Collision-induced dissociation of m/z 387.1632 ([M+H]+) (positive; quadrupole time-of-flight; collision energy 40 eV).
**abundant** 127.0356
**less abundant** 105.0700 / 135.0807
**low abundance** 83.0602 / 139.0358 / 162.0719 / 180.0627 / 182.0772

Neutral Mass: 386.1554
Fragments: 135.0807 C9H11O+, 127.0356 C7H5F2+, 105.0700 C8H9+
Formula: C20H20F2N4O2
Rdbe: 12
Smiles: COc1cccc(CCNC(=O)c2nnn(Cc3ccc(F)cc3F)c2C)c1
